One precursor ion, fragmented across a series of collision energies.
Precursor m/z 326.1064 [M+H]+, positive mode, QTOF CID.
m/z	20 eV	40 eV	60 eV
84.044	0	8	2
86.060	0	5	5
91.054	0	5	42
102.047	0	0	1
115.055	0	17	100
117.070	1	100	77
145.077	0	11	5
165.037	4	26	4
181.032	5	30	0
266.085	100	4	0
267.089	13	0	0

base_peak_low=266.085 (C13H16NO3S+); base_peak_high=115.055 (C9H7+)
1. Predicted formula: C15H19NO5S
2. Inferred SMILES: O=C(O)CC1COCCN1S(=O)(=O)c1ccc2c(c1)CCC2
